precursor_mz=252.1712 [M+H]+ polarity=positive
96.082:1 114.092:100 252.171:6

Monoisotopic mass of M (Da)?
251.1634
Which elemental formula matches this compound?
C13H21N3O2
Major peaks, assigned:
114.092 C6H12NO+
Q: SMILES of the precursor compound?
OCC1CCN(Cc2nc(C3CCCC3)no2)C1
Instrument:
Bruker timsTOF Pro 2
Collision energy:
20 eV
CCS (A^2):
164.2
